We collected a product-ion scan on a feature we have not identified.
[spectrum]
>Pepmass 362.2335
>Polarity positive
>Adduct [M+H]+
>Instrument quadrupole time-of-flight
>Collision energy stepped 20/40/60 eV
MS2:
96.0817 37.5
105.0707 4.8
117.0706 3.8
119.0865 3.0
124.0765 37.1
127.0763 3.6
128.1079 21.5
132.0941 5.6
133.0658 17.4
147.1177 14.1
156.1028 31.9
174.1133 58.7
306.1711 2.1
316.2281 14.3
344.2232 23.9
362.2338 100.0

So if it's [M+H]+, the molecule itself is 362.2335 - 1.0073 = 361.2262 Da.
10 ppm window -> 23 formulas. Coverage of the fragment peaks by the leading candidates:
C21H31NO4 +2.5 ppm, 100%
C15H32N5O3P +5.4 ppm, 92%
C14H28FN7O3 +6.8 ppm, 92%
Highest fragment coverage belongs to C21H31NO4, which deviates by +2.5 ppm and has RDBE 7.
Annotated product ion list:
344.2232 C21H30NO3+, loss of water (H2O)
316.2281 C20H30NO2+, loss of formic acid (or H2O + CO) (CH2O2)
174.1133 C8H16NO3+, loss of C13H16O
156.1028 C8H14NO2+, loss of C13H18O2
147.1177 C11H15+, loss of C10H17NO4
133.0658 C9H9O+, loss of C12H23NO3
128.1079 C7H14NO+, loss of C14H18O3
124.0765 C7H10NO+, loss of C14H22O3
96.0817 C6H10N+, loss of C15H22O4
ID: COCC1(C(=O)O)CCCN(C(=O)CCc2ccc(C(C)(C)C)cc2)C1  FORMULA: C21H31NO4
